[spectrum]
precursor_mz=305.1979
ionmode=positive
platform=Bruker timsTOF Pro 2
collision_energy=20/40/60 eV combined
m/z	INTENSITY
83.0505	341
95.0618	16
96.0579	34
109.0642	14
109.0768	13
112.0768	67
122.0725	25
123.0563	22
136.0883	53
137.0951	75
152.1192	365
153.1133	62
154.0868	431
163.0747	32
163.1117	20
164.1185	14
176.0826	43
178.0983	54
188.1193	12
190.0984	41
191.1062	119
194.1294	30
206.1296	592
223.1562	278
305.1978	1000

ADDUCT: [M+H]+
FORMULA: C16H24N4O2
SMILES: CC1CC1C(=O)NCCC(=O)Nc1cnc(C(C)(C)C)nc1
NAME: N-(2-tert-butylpyrimidin-5-yl)-3-[(2-methylcyclopropyl)formamido]propanamide
